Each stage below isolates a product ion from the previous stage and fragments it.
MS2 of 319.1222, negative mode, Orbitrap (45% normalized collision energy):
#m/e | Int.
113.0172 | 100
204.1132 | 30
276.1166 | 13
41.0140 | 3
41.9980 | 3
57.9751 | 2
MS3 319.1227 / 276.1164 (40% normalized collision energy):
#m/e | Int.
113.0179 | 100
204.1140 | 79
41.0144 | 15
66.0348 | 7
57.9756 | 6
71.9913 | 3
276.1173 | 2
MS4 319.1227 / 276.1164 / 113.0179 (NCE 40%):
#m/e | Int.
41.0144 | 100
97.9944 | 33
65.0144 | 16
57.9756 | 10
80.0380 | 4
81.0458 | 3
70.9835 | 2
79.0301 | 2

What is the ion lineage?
C15H19N4O2S-, minus CHNO gives C14H18N3OS-, minus C10H13NO gives C4H5N2S-
{"adduct": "[M-H]-", "formula": "C15H20N4O2S", "smiles": "CC(C)CC(C(=O)Nc1nc(CC(N)=O)cs1)n1cccc1", "name": "N-[4-(2-amino-2-oxoethyl)-1,3-thiazol-2-yl]-4-methyl-2-(1H-pyrrol-1-yl)pentanamide"}
